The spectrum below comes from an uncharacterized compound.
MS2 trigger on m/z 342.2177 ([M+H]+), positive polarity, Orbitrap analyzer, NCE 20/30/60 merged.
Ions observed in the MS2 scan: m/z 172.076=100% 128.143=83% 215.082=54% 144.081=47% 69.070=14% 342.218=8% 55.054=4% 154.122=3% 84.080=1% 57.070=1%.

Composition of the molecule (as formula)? C20H27N3O2
Any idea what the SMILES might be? CC(C)C1CCCN(C(=O)NCc2cc3ccccc3n(C)c2=O)C1
